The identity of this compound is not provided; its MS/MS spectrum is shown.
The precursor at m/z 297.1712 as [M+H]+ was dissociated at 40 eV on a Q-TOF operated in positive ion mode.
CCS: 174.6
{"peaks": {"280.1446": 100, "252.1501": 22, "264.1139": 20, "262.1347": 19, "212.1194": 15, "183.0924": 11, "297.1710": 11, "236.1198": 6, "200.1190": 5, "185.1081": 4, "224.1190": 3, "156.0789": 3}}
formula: C17H20N4O
smiles: c1cccc(-c2nnc(N3CCC(C(N)=O)C3)cc2CC)c1
name: 1-(5-ethyl-6-phenylpyridazin-3-yl)pyrrolidine-3-carboxamide
